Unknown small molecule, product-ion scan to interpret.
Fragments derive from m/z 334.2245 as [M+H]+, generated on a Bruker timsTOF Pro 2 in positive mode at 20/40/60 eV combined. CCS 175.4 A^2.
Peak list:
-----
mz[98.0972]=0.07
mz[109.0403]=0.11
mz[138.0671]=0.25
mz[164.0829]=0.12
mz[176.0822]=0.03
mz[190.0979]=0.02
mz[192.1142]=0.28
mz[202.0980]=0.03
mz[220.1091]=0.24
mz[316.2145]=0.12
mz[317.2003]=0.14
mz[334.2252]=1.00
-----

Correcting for [M+H]+, the parent compound comes out at 334.2245 - 1.0073 = 333.2172 Da.
13 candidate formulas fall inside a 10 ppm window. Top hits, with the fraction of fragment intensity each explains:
C17H27N5O2 +2.2 ppm, 100%
C12H28ClN9 +4.8 ppm, 90%
C15H26F3N5 +9.6 ppm, 81%
Assigning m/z 316.2145 as C17H26N5O+ works for C17H27N5O2; the same peak has no subformula in C12H28ClN9.
Record: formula C17H27N5O2; mass accuracy +2.2 ppm; RDBE 7; chosen by fragment support.
Key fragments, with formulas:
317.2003 C17H25N4O2+, loss of ammonia (H3N)
316.2145 C17H26N5O+, loss of water (H2O)
220.1091 C11H14N3O2+, loss of C6H14N2
192.1142 C10H14N3O+, loss of C7H14N2O
164.0829 C8H10N3O+, loss of C9H18N2O
138.0671 C6H8N3O+, loss of C11H20N2O
109.0403 C5H5N2O+, loss of C12H23N3O
Fragments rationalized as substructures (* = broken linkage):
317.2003 *CC1CCCCN1C(=O)C1CCN(c2nccc(OC)n2)CC1
220.1091 *C(=O)C1CCN(c2nccc(OC)n2)CC1
192.1142 *C1CCN(c2nccc(OC)n2)CC1
109.0403 *c1nccc(OC)n1
All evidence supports C17H27N5O2 with the connectivity COc1ccnc(N2CCC(C(=O)N3CCCCC3CN)CC2)n1.
